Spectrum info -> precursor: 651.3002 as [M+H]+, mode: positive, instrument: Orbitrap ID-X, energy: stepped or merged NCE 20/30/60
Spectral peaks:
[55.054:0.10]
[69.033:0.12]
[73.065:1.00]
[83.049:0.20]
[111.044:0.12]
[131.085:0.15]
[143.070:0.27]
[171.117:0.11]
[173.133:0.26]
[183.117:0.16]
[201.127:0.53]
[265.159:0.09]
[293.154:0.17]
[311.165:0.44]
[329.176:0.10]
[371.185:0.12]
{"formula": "C33H46O13", "np_class": "Terpenoids > Diterpenoids > Colensane and Clerodane diterpenoids", "smiles": "CCC(C)(OC(C)=O)C(=O)OC1C(OC(C)=O)CC2C(C)(C3CC4C=COC4O3)C(C)CC(OC(C)=O)C2(COC(C)=O)C12CO2", "name": "Clerodendrin b acetate", "reported_from": "Volkameria inermis"}
